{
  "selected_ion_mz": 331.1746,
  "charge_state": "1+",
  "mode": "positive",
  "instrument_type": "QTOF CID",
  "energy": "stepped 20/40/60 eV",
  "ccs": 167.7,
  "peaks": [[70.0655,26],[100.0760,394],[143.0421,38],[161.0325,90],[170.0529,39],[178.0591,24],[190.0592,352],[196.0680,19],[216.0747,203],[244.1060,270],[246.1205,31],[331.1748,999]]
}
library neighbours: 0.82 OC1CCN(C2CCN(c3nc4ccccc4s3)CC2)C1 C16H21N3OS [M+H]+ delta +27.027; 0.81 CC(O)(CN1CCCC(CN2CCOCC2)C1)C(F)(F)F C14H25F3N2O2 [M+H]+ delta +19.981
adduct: [M+H]+
neutral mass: 330.1667
formula: C15H21F3N4O
precursor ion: C15H22F3N4O+
fragments: 244.1060 C11H13F3N3+, 190.0592 C7H7F3N3+, 100.0760 C5H10NO+
groups: tertiary amine, morpholine, pyrrolidine, pyrimidine, trifluoromethyl
smiles: Cc1cc(C(F)(F)F)nc(N2CCC(CN3CCOCC3)C2)n1
name: 4-({1-[4-methyl-6-(trifluoromethyl)pyrimidin-2-yl]pyrrolidin-3-yl}methyl)morpholine
